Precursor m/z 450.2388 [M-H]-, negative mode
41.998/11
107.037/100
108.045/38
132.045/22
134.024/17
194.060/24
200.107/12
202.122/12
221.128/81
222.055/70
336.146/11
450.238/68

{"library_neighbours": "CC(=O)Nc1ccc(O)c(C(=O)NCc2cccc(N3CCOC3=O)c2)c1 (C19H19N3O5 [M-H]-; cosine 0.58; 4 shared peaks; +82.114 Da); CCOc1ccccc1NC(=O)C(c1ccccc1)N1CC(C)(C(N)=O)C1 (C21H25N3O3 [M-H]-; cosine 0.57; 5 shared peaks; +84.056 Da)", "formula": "C26H33N3O4", "fragments": "221.128 C12H17N2O2-; 202.122 C13H16NO-; 200.107 C13H14NO-; 194.060 C13H8NO-; 134.024 C7H4NO2-; 132.045 C8H6NO-; 108.045 C6H6NO-; 107.037 C6H5NO-", "rdbe": "12", "groups": "amide, lactam, tertiary amine, benzene ring, morpholine", "smiles": "CCC(C)C(C(=O)Nc1cccc(OCCN2CCOCC2)c1)N1Cc2ccccc2C1=O", "instrument": "Orbitrap ID-X, MSn scans merged into one pseudo-MS2", "collision_energy": "merged NCE 20/40/45/60"}
